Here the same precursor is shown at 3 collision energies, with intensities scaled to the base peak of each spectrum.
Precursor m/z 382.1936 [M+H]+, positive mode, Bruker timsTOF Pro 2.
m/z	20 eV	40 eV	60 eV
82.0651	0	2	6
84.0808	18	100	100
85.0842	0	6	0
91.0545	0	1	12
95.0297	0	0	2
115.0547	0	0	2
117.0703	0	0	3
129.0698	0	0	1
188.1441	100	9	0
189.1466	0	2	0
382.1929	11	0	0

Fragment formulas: 91.0545 C7H7+, 84.0808 C5H10N+. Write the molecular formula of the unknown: C22H24FN3O2. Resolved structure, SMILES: Fc1ccc(OCc2noc(CN3CCCC3CCc3ccccc3)n2)cc1. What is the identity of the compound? 3-[(4-fluorophenoxy)methyl]-5-{[2-(2-phenylethyl)pyrrolidin-1-yl]methyl}-1,2,4-oxadiazole.
